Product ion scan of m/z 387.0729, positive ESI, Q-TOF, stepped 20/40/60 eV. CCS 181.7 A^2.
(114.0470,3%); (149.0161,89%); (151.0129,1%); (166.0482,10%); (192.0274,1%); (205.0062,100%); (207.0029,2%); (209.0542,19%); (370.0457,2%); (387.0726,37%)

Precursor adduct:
[M+H]+
Possible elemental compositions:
C10H21Cl2FN2O8 (-0.7 ppm), C17H14ClF3N2O3 (+2.9 ppm), C15H16ClF5N2S (+3.5 ppm); 208 CHNOPSFCl formulas within 10 ppm
Determine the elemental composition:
C17H14ClF3N2O3
Candidate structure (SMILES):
NC(=O)C1CN(C(=O)c2ccc(-c3ccccc3Cl)o2)CC1C(F)(F)F
